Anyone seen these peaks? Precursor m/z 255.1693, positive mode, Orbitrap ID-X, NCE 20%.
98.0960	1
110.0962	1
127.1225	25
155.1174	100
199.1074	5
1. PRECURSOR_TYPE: [M+H]+
2. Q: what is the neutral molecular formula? C13H22N2O3
3. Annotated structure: CC(C)(C)OC(=O)N1CCCCC12CCNC2=O
